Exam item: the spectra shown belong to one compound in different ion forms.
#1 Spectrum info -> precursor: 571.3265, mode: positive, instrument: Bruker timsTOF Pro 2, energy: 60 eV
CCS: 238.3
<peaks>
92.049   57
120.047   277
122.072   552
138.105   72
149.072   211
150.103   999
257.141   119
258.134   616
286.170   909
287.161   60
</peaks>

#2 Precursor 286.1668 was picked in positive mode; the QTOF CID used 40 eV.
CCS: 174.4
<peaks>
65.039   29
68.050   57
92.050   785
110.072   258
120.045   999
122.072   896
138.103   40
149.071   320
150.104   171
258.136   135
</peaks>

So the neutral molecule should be 285.1596 from 571.3265 as [2M+H]+; 285.1595 from 286.1668 as [M+H]+.
Q: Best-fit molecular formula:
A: C15H19N5O
Q: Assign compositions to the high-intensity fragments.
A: from the [2M+H]+ precursor, 258.134 C13H16N5O+, 257.141 C14H17N4O+, 150.103 C8H12N3+, 149.072 C8H9N2O+, 122.072 C6H8N3+
Q: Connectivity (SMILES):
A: n1nc(CNC(=O)c2cncc(C)c2)n(C)c1C1CCC1
